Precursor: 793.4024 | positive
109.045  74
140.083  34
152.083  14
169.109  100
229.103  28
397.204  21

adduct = [2M+H]+
formula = C22H25FN4O2
smiles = CC(NCc1nnc2n1CCOCC2)c1ccc(OCc2ccc(F)cc2)cc1
instrument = Bruker timsTOF Pro 2
collision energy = 60 eV
ccs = 271.1
